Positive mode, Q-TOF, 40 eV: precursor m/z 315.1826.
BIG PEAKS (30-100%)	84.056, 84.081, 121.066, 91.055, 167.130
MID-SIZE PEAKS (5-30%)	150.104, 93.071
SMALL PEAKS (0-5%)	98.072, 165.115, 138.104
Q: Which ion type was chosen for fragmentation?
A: [M+H]+
Q: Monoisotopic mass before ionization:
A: 314.1743
Q: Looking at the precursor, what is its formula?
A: C17H23N4O2+
Q: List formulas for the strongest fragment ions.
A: 167.130 C8H15N4+; 150.104 C8H12N3+; 121.066 C8H9O+; 93.071 C7H9+; 91.055 C7H7+; 84.081 C5H10N+; 84.056 C3H6N3+
Q: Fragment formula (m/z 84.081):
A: C5H10N+
Q: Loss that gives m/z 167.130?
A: C9H8O2
Q: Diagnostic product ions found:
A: 91.055 = benzyl/tropylium; 84.081 = tetrahydropyridinium (piperidine type)
Q: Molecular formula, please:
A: C17H22N4O2
Q: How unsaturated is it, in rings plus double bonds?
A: 9
Q: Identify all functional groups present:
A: amide; methoxy; benzene ring; piperidine
Q: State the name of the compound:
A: 2-(2-methoxyphenyl)-1-[2-(5-methyl-1H-1,2,4-triazol-3-yl)piperidin-1-yl]ethan-1-one
Q: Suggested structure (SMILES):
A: COc1ccccc1CC(=O)N1CCCCC1c1n[nH]c(C)n1
